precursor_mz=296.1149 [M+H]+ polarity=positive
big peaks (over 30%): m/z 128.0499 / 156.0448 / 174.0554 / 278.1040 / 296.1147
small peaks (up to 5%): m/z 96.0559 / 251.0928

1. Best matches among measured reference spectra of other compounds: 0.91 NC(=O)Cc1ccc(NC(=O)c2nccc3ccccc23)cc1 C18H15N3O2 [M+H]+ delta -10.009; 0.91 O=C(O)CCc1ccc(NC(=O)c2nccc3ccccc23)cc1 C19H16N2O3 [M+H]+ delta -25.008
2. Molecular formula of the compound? C15H13N5O2
3. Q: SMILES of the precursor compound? NC(=O)Cn1ccc(NC(=O)c2nccc3ccccc23)n1
4. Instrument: Bruker timsTOF Pro 2
5. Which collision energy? 20 eV
6. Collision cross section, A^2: 169.8
